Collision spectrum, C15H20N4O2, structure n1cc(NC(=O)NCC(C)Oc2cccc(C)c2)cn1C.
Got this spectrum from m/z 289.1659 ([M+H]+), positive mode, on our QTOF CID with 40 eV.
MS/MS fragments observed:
69.0451(48)
71.0603(26)
81.0449(88)
82.0523(43)
96.0558(166)
97.0398(37)
97.0632(33)
98.0714(108)
124.0508(1000)
181.1090(60)
CCS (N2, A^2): 174.5
